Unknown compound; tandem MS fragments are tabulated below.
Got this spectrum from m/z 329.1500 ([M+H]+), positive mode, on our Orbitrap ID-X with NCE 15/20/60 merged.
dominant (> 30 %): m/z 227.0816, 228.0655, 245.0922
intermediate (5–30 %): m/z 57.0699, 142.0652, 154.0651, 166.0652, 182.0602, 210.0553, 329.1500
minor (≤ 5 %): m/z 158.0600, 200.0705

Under [M+H]+, neutral M equals 329.1500 - 1.0073 = 328.1427 Da.
Accurate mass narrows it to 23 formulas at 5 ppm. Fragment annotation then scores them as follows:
C9H22FN6O4P +0.9 ppm, 100%
C18H20N2O4 +1.3 ppm, 100%
C12H21N6O3P +4.4 ppm, 81%
Tie-break: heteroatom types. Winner C18H20N2O4 (+1.3 ppm, RDBE 10); runner-up C9H22FN6O4P needs more element kinds.
Fragment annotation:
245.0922 C13H13N2O3+, loss of C5H8O
228.0655 C13H10NO3+, loss of C5H11NO
227.0816 C13H11N2O2+, loss of C5H10O2
210.0553 C13H8NO2+, loss of C5H13NO2
182.0602 C12H8NO+, loss of C6H13NO3
154.0651 C11H8N+, loss of C7H13NO4
57.0699 C4H9+, loss of C14H12N2O4; butyl cation
Compound: CC(C)CC(=O)n1cc(C(N)=O)c(=O)cc1C(O)c1ccccc1; Formula: C18H20N2O4
Compound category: Organoheterocyclic compounds > Pyridines and derivatives > Pyridinecarboxylic acids and derivatives
